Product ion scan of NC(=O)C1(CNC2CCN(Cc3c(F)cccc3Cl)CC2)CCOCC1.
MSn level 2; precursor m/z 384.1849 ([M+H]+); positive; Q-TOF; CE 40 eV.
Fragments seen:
mz,intensity,formula
226.080,999,C12H14ClFN+
143.006,926,C7H5ClF+
198.049,444,C10H10ClFN+
172.033,61,C8H8ClFN+
255.107,57,C13H17ClFN2+
